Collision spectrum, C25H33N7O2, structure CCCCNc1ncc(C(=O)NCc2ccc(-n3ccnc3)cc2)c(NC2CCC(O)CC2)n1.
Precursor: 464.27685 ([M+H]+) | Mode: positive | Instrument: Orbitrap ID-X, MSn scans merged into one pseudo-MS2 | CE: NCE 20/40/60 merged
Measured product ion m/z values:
40.01825; 3 [C2H2N+] / 43.02913; 4 / 51.02295; 11 [C4H3+] / 68.01304; 19 / 77.03855; 13 [C6H5+] / 89.03856; 8 [C7H5+] / 90.04639; 8 [C7H6+] / 95.02393; 29 / 95.04912; 14 [C6H7O+] / 103.05419; 26 / 120.01920; 5 / 130.06511; 43 / 145.07599; 3 [C9H9N2+] / 156.06821; 3 [C10H8N2+] / 157.07604; 100 [C10H9N2+] / 158.08387; 14 [C10H10N2+] / 174.10266; 39 [C10H12N3+] / 193.10844; 46 [C9H13N4O+] / 273.17120; 13 [C15H21N4O+] / 464.27658; 9 [C25H34N7O2+]
